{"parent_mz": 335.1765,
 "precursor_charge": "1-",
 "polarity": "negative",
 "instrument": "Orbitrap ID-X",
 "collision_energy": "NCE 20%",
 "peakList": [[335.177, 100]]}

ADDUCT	[M-H]-
NEUTRAL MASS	336.1838
FORMULA	C21H24N2O2
PRECURSOR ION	C21H23N2O2-
